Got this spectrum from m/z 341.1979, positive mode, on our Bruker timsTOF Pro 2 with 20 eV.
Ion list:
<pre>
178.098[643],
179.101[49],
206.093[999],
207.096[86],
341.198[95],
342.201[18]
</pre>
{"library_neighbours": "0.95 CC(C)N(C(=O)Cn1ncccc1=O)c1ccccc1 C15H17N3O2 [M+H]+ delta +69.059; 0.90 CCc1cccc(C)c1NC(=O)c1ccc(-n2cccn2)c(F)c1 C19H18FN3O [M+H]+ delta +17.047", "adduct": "[M+H]+", "neutral_mass": "340.1899", "candidate_formulas": "C11H26ClFN8O (+1.2 ppm), C19H24N4O2 (+2.1 ppm), C16H28N4O2S (-7.9 ppm), C12H29N4O5P (+9.0 ppm); 39 CHNOPSFCl formulas within 10 ppm", "formula": "C19H24N4O2", "fragments": "206.093 C10H12N3O2+, 178.098 C9H12N3O+", "smiles": "CCNC(=O)c1ccc(NCC(=O)Nc2c(C)cc(C)cc2C)nc1"}
